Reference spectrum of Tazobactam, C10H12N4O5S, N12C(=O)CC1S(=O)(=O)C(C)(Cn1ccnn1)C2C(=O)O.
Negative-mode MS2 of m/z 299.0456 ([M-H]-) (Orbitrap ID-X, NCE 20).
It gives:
Peak	peak_mz	RA
1	255.055	7
2	207.088	13
3	138.056	100
4	120.045	5
5	94.066	2
6	90.986	4
7	72.975	2
8	68.025	62
